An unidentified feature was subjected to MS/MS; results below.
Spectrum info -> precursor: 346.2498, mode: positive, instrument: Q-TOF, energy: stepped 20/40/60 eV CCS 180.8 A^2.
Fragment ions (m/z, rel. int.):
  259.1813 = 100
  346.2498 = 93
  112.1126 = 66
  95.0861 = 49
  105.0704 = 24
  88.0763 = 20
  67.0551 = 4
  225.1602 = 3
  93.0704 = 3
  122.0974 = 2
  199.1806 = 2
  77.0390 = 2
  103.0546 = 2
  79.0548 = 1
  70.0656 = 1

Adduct [M+H]+ -> M = 346.2498 - 1.0073 = 345.2425 Da
Mass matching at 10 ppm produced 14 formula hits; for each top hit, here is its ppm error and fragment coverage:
C18H36NO3P -2.2 ppm, 88%
C20H31N3O2 +2.6 ppm, 100%
C19H36ClNO2 -2.7 ppm, 86%
C13H28FN9O +7.1 ppm, 99%
Tied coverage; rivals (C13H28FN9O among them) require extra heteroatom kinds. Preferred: C20H31N3O2, +2.6 ppm, RDBE 7.
Sub-formulas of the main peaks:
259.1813 C16H23N2O+, loss of morpholine (C4H9NO)
112.1126 C7H14N+, loss of C13H18N2O2
105.0704 C8H9+, loss of C12H23N3O2
95.0861 C7H11+, loss of C13H21N3O2
88.0763 C4H10NO+, loss of C16H22N2O
Product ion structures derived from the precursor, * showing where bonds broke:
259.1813 *C1(CNC(=O)NCCc2ccccc2)CCCCC1
112.1126 *NCC1(*)CCCCC1
105.0704 *CCc1ccccc1
95.0861 *CC1(*)CCCCC1
Verdict: O=C(NCCc1ccccc1)NCC1(N2CCOCC2)CCCCC1 (formula C20H31N3O2).
